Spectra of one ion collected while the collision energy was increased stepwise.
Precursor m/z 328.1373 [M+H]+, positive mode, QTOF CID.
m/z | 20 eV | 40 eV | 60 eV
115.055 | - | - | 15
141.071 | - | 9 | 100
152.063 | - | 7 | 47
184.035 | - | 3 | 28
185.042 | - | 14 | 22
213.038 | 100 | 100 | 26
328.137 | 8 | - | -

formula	C19H21NO2S
smiles	C=CCC(CO)CNC(=O)c1cc2c(s1)-c1ccccc1CC2
